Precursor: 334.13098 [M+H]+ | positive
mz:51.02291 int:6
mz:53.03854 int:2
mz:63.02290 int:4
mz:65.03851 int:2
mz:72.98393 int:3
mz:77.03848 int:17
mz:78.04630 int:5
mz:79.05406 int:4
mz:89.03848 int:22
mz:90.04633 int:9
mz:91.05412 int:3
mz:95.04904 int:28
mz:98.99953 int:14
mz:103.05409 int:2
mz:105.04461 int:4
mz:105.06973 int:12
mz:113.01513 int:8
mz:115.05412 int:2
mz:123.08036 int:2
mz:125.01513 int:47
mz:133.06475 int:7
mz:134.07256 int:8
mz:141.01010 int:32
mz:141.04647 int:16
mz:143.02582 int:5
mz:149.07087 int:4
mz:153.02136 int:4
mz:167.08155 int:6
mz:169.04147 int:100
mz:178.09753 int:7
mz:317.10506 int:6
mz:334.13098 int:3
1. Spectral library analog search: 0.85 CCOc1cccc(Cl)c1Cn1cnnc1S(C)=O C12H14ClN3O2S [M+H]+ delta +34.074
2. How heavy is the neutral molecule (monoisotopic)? 333.1244
3. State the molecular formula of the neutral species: C17H20ClN3O2
4. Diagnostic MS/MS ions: 125.01513 = chlorobenzyl, 77.03848 = phenyl
5. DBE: 9
6. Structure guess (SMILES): CCOc1cc(Cl)ccc1CNC(=O)c1cc(C2CC2)n(C)n1
7. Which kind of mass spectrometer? Orbitrap ID-X, MSn scans merged into one pseudo-MS2
8. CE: stepped or merged NCE 15/20/40/60
